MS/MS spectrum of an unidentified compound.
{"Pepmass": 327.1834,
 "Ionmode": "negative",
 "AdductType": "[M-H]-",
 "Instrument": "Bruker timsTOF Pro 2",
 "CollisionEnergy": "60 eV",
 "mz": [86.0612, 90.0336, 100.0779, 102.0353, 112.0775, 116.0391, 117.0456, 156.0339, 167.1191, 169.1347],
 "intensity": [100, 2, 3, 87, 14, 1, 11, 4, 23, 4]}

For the [M-H]- case the neutral comes to 327.1834 + 1.0073 = 328.1907 Da.
Within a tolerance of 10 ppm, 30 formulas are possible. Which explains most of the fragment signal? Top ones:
C15H25FN4O3 -1.2 ppm, 100%
C18H24N4O2 +2.3 ppm, 99%
C16H29N2O3P -2.8 ppm, 98%
C11H21FN10O +7.0 ppm, 100%
C15H28N4O2S -8.0 ppm, 98%
Tied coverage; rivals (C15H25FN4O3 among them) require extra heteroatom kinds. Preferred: C18H24N4O2, +2.3 ppm, RDBE 9.
Reading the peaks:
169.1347 C9H17N2O-, loss of C9H6N2O
167.1191 C9H15N2O-, loss of C9H8N2O
156.0339 C9H4N2O-, loss of C9H19N2O
117.0456 C7H5N2-, loss of C11H18N2O2
112.0775 C6H10NO-, loss of C12H13N3O
102.0353 C7H4N-, loss of C11H19N3O2
100.0779 C5H10NO-, loss of C13H13N3O
86.0612 C4H8NO-, loss of C14H15N3O
Structural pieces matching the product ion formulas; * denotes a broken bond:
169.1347 *N1CCCC(NC(=O)C(C)C)C1
167.1191 *N1CCCC(NC(=O)C(C)C)C1
117.0456 *Nc1ccc(C#N)cc1
102.0353 *c1ccc(C#N)cc1
The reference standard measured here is N-(1-{2-[(4-cyanophenyl)amino]acetyl}piperidin-3-yl)-2-methylpropanamide, C18H24N4O2, C(#N)c1ccc(NCC(=O)N2CCCC(NC(=O)C(C)C)C2)cc1.
